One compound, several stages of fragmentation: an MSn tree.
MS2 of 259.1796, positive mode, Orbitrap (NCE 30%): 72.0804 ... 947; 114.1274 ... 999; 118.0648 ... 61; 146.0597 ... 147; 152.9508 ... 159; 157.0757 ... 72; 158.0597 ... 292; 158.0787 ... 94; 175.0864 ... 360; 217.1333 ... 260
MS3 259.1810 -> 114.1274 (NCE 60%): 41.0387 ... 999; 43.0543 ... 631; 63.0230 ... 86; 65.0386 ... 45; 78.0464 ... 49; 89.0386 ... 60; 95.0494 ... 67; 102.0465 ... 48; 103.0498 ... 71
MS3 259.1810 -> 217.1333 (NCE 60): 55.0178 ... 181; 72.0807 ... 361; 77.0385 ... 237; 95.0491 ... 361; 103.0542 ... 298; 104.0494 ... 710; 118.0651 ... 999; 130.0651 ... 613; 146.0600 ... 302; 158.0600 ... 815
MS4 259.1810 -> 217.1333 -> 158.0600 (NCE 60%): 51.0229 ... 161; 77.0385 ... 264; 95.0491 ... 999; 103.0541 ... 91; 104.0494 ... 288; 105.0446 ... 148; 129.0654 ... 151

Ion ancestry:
C16H23N2O+ -(C9H7NO)-> C7H16N+
C16H23N2O+ -(C3H6)-> C13H17N2O+ -(C3H9N)-> C10H8NO+
- How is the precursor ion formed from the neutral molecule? [M+H-H2O]+
- Which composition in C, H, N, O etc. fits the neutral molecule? C16H24N2O2
- Tentative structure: COc1ccc(C2C(CNC(C)=O)CCCN2C)cc1
